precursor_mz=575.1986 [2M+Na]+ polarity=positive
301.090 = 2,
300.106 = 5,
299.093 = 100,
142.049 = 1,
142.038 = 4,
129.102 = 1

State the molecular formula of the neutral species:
C13H16N4OS
What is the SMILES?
CC1SCCN(C(=O)c2nccn3ccnc23)C1C
MS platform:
Bruker timsTOF Pro 2
Collision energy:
60 eV
CCS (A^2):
236.0
